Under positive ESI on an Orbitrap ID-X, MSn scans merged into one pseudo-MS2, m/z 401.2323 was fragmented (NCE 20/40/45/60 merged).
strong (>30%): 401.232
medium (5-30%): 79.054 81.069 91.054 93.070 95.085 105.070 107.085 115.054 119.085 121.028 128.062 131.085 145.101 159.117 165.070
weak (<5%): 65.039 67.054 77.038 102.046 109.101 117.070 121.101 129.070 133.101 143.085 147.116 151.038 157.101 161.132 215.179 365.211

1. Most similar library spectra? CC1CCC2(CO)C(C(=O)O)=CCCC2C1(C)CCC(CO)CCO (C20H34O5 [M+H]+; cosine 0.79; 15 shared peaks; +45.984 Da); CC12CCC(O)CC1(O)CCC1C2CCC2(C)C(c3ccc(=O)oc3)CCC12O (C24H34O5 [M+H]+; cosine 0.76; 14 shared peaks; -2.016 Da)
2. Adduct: [M+H]+
3. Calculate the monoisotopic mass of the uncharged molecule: 400.2250
4. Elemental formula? C24H32O5
5. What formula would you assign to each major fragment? 128.062 C10H8+; 107.085 C8H11+; 105.070 C8H9+; 93.070 C7H9+; 79.054 C6H7+
6. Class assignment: Steroids and steroid derivatives
7. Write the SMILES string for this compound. CC12CCC(O)CC1CCC1C2CCC2(C)C(c3ccc(=O)oc3)C(O)C3OC132
8. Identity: Desacetylcinobufagin
9. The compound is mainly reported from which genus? Bufo
